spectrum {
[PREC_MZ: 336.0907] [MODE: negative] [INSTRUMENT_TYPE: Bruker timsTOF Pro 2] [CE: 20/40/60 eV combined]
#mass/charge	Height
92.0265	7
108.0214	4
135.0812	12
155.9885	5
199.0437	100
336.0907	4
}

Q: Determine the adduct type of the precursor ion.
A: [M-H]-
Q: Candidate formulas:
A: C16H19NO5S (-1.2 ppm), C10H21F2NO7S (-8.0 ppm), C14H16FN5O2S (-8.6 ppm); 72 CHNOPSFCl formulas within 10 ppm
Q: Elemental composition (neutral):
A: C16H19NO5S
Q: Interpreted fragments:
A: 199.0437 C9H11O3S-, 155.9885 C6H4O3S-, 135.0812 C9H11O-, 92.0265 C6H4O-
Q: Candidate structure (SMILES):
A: CCCOc1ccc(S(=O)(=O)Nc2c(O)cccc2CO)cc1
Q: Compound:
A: N-[2-hydroxy-6-(hydroxymethyl)phenyl]-4-propoxybenzene-1-sulfonamide
